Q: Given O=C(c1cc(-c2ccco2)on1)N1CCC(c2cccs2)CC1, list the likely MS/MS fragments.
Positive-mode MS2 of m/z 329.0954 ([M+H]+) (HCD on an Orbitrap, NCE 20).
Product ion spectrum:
97.0107	2	C5H5S+
110.0600	4	C6H8NO+
137.0419	3	C8H9S+
149.0419	7	C9H9S+
151.0576	23	C9H11S+
166.0322	18	C8H8NOS+
166.0685	4	C9H12NS+
191.0452	4	C9H7N2O3+
194.0634	86	C10H12NOS+
245.0921	5	C13H13N2O3+
329.0954	100	C17H17N2O3S+
